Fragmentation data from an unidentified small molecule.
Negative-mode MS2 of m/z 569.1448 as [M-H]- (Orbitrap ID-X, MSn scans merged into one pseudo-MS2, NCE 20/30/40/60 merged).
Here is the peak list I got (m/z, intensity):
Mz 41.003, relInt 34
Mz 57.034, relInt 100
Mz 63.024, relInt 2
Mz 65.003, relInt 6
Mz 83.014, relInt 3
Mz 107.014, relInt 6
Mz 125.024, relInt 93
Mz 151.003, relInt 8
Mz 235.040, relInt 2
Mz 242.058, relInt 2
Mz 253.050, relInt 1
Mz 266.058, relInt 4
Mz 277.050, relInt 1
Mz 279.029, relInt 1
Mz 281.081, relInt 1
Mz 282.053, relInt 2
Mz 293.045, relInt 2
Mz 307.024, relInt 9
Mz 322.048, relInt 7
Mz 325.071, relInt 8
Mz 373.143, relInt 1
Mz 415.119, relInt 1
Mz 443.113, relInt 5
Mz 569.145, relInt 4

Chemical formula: C32H26O10
Biosynthetic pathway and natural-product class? Shikimates and Phenylpropanoids / Flavonoids / Flavanones
Annotation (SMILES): COc1ccc(C2Oc3cc(O)cc(O)c3C(=O)C2C2C(=O)c3c(O)cc(O)cc3OC2c2ccc(OC)cc2)cc1
Putative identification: (-)-CHAMAEJASMENIN B
Natural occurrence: Stellera chamaejasme, Wikstroemia sikokiana, Wikstroemia indica
